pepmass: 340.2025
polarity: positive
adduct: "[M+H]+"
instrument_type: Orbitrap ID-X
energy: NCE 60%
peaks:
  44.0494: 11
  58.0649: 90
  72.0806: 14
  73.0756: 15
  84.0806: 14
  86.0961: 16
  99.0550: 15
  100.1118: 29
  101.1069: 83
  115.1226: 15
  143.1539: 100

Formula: C17H26FN3O3
Smiles: COc1cc(F)c(NC(=O)N2CCCN(C(C)C)CC2)cc1OC
